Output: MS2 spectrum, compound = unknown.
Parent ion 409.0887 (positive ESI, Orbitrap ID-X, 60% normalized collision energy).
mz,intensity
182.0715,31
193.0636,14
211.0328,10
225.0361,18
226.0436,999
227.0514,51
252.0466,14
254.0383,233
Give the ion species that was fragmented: [M+H]+
Elemental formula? C21H17ClN4OS
Putative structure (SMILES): Nc1c(C(=O)NCCc2ccc(Cl)cc2)sc2nc(-c3ccncc3)ccc12
Chemical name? 3-amino-N-[2-(4-chlorophenyl)ethyl]-6-pyridin-4-ylthieno[2,3-b]pyridine-2-carboxamide
